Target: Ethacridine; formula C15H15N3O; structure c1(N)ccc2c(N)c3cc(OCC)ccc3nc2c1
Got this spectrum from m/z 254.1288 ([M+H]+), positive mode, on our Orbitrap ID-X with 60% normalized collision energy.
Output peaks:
(72.0804,0.056);(107.0600,0.022);(171.0915,0.056);(181.0759,0.087);(182.0837,0.035);(196.0868,0.106);(197.0945,1.000);(198.1024,0.142);(199.0864,0.024);(209.0710,0.067);(225.0897,0.047);(226.0975,0.445).
